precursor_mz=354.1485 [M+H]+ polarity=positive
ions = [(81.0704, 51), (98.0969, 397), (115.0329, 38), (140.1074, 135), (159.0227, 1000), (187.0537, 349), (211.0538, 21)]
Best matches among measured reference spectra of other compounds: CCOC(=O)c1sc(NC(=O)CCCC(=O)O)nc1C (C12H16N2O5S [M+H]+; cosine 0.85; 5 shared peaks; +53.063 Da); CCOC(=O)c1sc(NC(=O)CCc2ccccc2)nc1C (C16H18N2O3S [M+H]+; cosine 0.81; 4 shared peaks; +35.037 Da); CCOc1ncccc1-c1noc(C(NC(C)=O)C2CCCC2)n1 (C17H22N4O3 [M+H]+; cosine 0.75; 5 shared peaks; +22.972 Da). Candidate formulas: C16H23N3O4S (+0.8 ppm), C9H17F6N7O (+3.8 ppm), C16H20FN3O5 (+7.1 ppm); 63 CHNOPSFCl formulas within 10 ppm. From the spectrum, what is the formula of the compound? C16H23N3O4S. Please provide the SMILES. CCOC(=O)c1sc(NC(=O)C(NC(C)=O)C2CCCC2)nc1C. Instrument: Bruker timsTOF Pro 2. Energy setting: 40 eV. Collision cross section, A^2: 188.3.
